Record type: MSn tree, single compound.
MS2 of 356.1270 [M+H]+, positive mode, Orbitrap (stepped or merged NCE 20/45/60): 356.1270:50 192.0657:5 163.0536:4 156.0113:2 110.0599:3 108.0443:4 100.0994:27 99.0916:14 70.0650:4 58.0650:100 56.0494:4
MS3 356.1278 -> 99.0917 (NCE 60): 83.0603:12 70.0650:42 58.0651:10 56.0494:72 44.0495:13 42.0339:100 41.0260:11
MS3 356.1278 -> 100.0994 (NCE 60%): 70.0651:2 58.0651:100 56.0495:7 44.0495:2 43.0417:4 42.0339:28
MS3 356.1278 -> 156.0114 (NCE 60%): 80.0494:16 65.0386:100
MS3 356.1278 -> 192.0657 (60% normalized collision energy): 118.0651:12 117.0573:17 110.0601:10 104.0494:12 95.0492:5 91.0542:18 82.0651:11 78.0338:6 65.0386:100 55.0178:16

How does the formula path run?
C15H22N3O5S+ -(C10H11NO5S)-> C5H11N2+
C15H22N3O5S+ -(C10H10NO5S)-> C5H12N2+
C15H22N3O5S+ -(C9H16N2O3)-> C6H6NO2S+
C15H22N3O5S+ -(C5H12N2O2S)-> C10H10NO3+
What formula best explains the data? C15H21N3O5S. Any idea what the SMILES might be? CN1CCN(S(=O)(=O)c2ccc(NC(=O)CCC(=O)O)cc2)CC1.
